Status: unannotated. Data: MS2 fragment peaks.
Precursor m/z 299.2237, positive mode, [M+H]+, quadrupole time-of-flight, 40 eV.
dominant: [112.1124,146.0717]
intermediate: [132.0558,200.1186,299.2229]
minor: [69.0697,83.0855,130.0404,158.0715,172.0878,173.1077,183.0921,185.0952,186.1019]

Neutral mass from [M+H]+: 299.2237 - 1.0073 = 298.2164 Da.
Accurate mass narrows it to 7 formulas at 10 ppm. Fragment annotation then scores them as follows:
C15H27FN4O -1.6 ppm, 26%
C18H26N4 +2.3 ppm, 99%
C8H24F2N10 +3.6 ppm, 41%
C17H31ClN2 -3.9 ppm, 26%
C15H30N4S -9.0 ppm, 26%
The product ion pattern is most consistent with C18H26N4 (mass error +2.3 ppm, RDBE 8).
Product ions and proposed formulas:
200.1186 C12H14N3+, loss of C6H13N
183.0921 C12H11N2+, loss of C6H16N2
146.0717 C8H8N3+, loss of C10H19N
132.0558 C7H6N3+, loss of C11H21N
112.1124 C7H14N+, loss of C11H13N3
Cleavage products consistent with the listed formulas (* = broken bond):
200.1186 *CC1CCCN(c2cnccc2C#N)C1
112.1124 *CN1CCCCC1C
Assigned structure CC1CCCCN1CC1CCCN(c2cnccc2C#N)C1; molecular formula C18H26N4.
